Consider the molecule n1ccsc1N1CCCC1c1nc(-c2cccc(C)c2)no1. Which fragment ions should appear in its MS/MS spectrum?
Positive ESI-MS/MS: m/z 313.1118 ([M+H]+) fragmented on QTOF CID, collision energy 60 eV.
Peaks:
TALL: 111.0015 [C4H3N2S+] 153.0484 [C7H9N2S+]
MEDIUM: 83.9908 [C3H2NS+] 86.0065 [C3H4NS+] 98.0064 [C4H4NS+] 124.0219 [C6H6NS+] 125.0177 [C5H5N2S+] 126.0376 [C6H8NS+] 136.0219 [C7H6NS+] 137.0181 [C6H5N2S+] 138.0250 [C6H6N2S+]
CCS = 173.9
